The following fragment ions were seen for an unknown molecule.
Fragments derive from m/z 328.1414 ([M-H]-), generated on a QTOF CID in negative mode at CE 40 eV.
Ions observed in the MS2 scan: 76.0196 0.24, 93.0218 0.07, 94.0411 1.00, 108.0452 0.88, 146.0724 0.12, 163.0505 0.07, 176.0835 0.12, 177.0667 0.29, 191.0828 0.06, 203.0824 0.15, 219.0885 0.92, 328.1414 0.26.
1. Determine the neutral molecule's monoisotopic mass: 329.1488
2. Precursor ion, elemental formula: C16H18N5O3-
3. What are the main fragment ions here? 219.0885 C10H11N4O2-; 108.0452 C6H6NO-; 94.0411 C4H4N3-
4. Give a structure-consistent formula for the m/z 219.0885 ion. C10H11N4O2-
5. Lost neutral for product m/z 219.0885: C6H7NO
6. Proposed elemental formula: C16H19N5O3
7. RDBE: 10
8. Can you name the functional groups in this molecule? amide; methoxy; pyridine; pyrimidine
9. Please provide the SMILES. O=C(NC1CCOCC1Nc1ccncn1)c1ccc(OC)nc1
